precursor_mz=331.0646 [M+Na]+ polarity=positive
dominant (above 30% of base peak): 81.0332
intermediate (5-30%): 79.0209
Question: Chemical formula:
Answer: C15H17ClN2OS
Question: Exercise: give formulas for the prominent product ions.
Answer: 81.0332 C5H5O+
Question: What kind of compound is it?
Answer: Azoles / Thiazoles
Question: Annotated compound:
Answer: Azoramide
Question: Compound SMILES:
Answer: CCCC(=O)NCCc1csc(-c2ccc(Cl)cc2)n1
Question: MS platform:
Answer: Orbitrap ID-X
Question: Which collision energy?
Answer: NCE 30%
